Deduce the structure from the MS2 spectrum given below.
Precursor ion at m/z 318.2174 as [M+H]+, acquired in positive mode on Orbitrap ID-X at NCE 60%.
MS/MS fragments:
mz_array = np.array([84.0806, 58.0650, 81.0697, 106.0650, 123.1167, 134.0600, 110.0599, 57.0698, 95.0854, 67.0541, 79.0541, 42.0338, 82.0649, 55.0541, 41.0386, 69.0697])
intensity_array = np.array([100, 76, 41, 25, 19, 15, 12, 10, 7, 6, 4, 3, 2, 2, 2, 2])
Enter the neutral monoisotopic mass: 317.2103
Which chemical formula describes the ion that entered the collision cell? C18H28N3O2+
Write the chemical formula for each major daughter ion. 134.0600 C8H8NO+, 123.1167 C9H15+, 110.0599 C6H8NO+, 106.0650 C7H8N+, 84.0806 C5H10N+, 81.0697 C6H9+, 58.0650 C3H8N+, 57.0698 C4H9+
m/z 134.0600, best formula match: C8H8NO+
What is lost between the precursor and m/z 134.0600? C10H20N2O
What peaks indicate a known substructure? 84.0806 = tetrahydropyridinium (piperidine type), 57.0698 = butyl cation
Which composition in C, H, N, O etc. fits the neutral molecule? C18H27N3O2
Unsaturation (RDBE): 7
Structural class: Carboxylic acids and derivatives / Amino acids, peptides, and analogues
Functional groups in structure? amide, secondary amine, benzene ring, piperidine
Inferred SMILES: Cc1ccc(NC(=O)C(=O)NC2CC(C)(C)NC(C)(C)C2)cc1
